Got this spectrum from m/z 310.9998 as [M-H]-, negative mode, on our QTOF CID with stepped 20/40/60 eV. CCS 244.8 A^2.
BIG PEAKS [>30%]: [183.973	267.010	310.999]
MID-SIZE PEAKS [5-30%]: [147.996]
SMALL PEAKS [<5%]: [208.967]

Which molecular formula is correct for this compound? C13H10Cl2N2O3. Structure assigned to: 1-(3,5-dichloro-1H-indole-2-amido)cyclopropane-1-carboxylic acid. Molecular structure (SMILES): O=C(NC1(C(=O)O)CC1)c1[nH]c2ccc(Cl)cc2c1Cl.
